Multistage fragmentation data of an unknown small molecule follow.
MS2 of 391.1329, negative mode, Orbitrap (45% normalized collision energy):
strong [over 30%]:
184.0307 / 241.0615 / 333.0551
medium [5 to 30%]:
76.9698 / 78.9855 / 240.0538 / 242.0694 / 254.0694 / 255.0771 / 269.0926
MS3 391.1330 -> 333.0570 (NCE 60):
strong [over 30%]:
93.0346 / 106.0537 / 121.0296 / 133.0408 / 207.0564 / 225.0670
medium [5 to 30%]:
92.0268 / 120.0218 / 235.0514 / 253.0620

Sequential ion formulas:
C19H23N2O5S- -(C4H10)-> C15H13N2O5S-
{"adduct": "[M-H]-", "formula": "C19H24N2O5S", "smiles": "CCCOc1ccc(C(=O)Nc2cccc(NS(C)(=O)=O)c2)cc1OCC"}
